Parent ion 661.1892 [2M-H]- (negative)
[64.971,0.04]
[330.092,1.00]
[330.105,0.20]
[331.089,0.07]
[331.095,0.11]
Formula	C16H17N3O3S
Fragments	330.092 C16H16N3O3S-; 64.971 HO2S-
Smiles	O=C(c1ccccc1)N1CC(S(=O)(=O)NCc2cccnc2)C1
Instrument	Bruker timsTOF Pro 2
Collision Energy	20 eV
Ccs	244.3
